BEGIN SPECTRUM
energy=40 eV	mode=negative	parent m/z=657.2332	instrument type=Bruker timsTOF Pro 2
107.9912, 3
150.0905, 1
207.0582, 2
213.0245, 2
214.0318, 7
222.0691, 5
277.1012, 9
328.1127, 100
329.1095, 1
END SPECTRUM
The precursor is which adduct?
[2M-H]-
Computed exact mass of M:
329.1198
Assigned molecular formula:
C17H19N3O2S
Top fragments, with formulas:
328.1127 C17H18N3O2S-, 222.0691 C10H12N3OS-
From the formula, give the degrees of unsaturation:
10
Elucidated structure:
c1c(C#N)csc1C(=O)N(CCN(C)C)Cc1cccc(O)c1
